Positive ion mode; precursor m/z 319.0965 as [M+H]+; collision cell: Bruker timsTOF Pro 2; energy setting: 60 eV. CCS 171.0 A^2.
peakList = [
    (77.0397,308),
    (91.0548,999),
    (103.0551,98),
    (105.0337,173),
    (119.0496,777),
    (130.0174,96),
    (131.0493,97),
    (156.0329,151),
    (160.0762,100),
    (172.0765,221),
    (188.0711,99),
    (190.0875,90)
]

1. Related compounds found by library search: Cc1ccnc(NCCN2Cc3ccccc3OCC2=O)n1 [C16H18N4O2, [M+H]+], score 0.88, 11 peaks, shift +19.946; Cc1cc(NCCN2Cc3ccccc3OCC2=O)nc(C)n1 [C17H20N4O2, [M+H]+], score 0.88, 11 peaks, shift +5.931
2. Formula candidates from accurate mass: C8H14F4N6OS (+2.0 ppm), C15H15ClN4O2 (+2.7 ppm), C12H19ClN4O2S (-7.9 ppm), C8H20ClFN6S2 (+9.1 ppm); 76 CHNOPSFCl formulas within 10 ppm
3. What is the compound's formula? C15H15ClN4O2
4. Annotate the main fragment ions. 172.0765 C11H10NO+, 119.0496 C8H7O+, 105.0337 C7H5O+, 91.0548 C7H7+, 77.0397 C6H5+
5. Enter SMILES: O=C1COc2ccccc2CN1CCNc1ncc(Cl)cn1
